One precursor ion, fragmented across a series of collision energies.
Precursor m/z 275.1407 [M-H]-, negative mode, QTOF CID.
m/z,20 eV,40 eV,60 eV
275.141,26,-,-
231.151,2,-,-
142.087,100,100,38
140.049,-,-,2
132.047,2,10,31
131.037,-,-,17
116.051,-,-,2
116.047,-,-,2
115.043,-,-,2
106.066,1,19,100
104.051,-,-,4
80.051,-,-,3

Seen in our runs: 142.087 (C7H12NO2-) tops the low-energy scan, 106.066 (C7H8N-) tops the high-energy scan.
State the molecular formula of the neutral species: C15H20N2O3. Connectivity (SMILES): Cc1ccncc1CC(=O)N1CCC(C)(C(=O)O)CC1.
